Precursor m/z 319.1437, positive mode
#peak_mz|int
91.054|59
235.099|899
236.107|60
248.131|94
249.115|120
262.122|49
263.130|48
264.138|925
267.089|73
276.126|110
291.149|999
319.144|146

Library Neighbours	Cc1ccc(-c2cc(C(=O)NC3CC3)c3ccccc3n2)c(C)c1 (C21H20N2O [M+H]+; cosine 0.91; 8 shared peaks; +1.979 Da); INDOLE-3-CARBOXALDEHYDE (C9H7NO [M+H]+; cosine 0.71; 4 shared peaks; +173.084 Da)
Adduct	[M+H]+
Neutral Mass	318.1368
Candidate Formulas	C20H18N2O2 (-1.3 ppm), C15H19ClN6 (+1.4 ppm), C15H18F4N2O (+2.8 ppm), C13H15FN8O (+3.6 ppm); 21 CHNOPSFCl formulas within 5 ppm
Formula	C20H18N2O2
Groups	amide; methoxy; benzene ring; pyridine
Smiles	COc1cccc(-c2cc(C(=O)NC3CC3)c3ccccc3n2)c1
Instrument	Orbitrap ID-X
Collision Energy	NCE 45%
